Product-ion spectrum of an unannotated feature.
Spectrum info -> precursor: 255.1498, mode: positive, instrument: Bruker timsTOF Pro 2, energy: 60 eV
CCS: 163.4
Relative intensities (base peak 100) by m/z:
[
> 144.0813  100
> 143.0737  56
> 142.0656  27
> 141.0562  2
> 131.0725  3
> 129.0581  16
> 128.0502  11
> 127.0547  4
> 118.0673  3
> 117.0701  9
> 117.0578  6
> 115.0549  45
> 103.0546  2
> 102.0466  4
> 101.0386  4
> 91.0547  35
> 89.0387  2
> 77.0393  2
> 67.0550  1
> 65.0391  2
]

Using [M+H-CH3OH]+, the arithmetic 255.1498 + 31.0189 gives 286.1687 Da for M.
16 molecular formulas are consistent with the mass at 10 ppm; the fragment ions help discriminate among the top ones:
C8H24FN6O2P +1.7 ppm, 87%
C17H22N2O2 +2.1 ppm, 99%
C10H19FN8O +7.5 ppm, 95%
Formula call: C17H22N2O2 | +2.1 ppm | RDBE 8
Subformula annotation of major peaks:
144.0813 C10H10N+, loss of C6H9NO
143.0737 C10H9N+, loss of C6H10NO
142.0656 C10H8N+, loss of C6H11NO
129.0581 C9H7N+, loss of C7H12NO
128.0502 C9H6N+, loss of C7H13NO
117.0578 C8H7N+, loss of C8H12NO
115.0549 C9H7+, loss of C7H12N2O
Cleavage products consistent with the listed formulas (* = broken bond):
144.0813 *Cc1c[nH]c2cc(C)ccc12
143.0737 *Cc1c[nH]c2cc(C)ccc12
142.0656 *Cc1c[nH]c2cc(C)ccc12
129.0581 *c1c[nH]c2cc(C)ccc12
Taken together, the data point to COC1(CNC(=O)Cc2c[nH]c3cc(C)ccc23)CCC1 (C17H22N2O2).
